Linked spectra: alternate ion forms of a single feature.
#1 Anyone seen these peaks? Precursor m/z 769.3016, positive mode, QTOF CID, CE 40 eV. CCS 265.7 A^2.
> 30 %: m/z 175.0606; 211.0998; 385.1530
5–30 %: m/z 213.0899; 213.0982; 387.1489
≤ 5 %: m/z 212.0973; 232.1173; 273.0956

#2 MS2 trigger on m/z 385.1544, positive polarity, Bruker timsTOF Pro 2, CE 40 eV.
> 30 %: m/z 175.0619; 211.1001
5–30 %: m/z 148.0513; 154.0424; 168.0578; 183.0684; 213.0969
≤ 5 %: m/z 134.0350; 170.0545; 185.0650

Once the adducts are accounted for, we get 384.1472 from 769.3016 as [2M+H]+, 384.1471 from 385.1544 as [M+H]+.
Best-fit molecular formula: C19H21ClN6O. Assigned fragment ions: from the [M+H]+ precursor, 211.1001 C11H16ClN2+; 183.0684 C9H12ClN2+; 175.0619 C8H7N4O+; 168.0578 C9H11ClN+; 148.0513 C7H6N3O+. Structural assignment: Cn1cc(-c2n[nH]cc2C(=O)N2CCCN(c3ccccc3Cl)CC2)cn1.
